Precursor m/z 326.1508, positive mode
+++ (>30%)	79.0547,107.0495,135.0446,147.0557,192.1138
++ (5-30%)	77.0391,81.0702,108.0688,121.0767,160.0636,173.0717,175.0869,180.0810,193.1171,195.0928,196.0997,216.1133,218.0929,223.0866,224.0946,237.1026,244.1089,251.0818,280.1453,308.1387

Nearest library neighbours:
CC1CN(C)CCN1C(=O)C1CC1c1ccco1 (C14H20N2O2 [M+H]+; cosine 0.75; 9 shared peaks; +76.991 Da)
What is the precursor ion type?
[M+H]+
Neutral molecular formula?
C18H19N3O3
Which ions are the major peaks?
192.1138 C10H14N3O+; 135.0446 C8H7O2+; 107.0495 C7H7O+
Tentative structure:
O=C(Nc1cccc(N2CCCNC2=O)c1)C1CC1c1ccco1
Identify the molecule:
2-(furan-2-yl)-N-[3-(2-oxo-1,3-diazinan-1-yl)phenyl]cyclopropane-1-carboxamide
Instrument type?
Bruker timsTOF Pro 2
CE:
40 eV
CCS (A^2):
185.9
